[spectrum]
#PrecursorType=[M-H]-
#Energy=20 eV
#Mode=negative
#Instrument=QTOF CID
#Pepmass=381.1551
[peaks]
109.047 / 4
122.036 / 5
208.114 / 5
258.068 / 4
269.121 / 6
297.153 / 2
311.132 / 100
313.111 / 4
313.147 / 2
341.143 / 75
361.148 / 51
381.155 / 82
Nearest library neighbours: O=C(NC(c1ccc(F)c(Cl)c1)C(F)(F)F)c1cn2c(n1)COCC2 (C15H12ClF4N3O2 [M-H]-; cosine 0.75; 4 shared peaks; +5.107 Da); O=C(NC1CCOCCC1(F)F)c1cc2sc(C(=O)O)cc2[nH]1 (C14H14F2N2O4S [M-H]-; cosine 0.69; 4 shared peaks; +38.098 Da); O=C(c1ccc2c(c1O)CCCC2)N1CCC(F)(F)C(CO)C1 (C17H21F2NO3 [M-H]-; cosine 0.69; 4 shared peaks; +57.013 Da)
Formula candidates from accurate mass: C18H21F3N4O2 (+1.9 ppm), C18H33Cl2O2P (+7.5 ppm), C14H26N2O10 (+9.5 ppm); 96 CHNOPSFCl formulas within 10 ppm
Candidate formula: C18H21F3N4O2
Best-matching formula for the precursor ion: C18H20F3N4O2-
Label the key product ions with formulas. 361.148 C18H19F2N4O2-, 341.143 C18H18FN4O2-, 313.111 C16H14FN4O2-, 311.132 C17H16FN4O-, 269.121 C15H14FN4-, 208.114 C12H15FNO-, 122.036 C5H4N3O-
Groups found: alcohol; urea; benzene ring; pyrrolidine; pyrazole; aryl fluoride
Give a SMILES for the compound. n1cc(NC(=O)N2CCC(CO)(Cc3ccc(F)cc3)C2)c(C(F)F)n1C
